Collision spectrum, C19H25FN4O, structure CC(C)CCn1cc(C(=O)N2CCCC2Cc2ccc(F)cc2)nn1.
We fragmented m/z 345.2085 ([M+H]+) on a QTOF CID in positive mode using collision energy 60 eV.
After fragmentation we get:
+++ (>30%): 109.045 [C7H6F+] | ++ (5-30%): 80.050 [C5H6N+],83.030,115.055 [C9H7+],133.045 [C9H6F+],135.061 [C9H8F+],146.052 [C10H7F+],147.061 [C10H8F+],148.056 [C9H7FN+],150.072 [C9H9FN+],159.061 [C11H8F+],161.063 [C10H8FN+],162.073 [C10H9FN+],174.072 [C11H9FN+],178.103 [C11H13FN+],188.088 [C12H11FN+],202.103 | + (<5%): 127.055 [C10H7+]
Ion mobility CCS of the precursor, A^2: 182.7
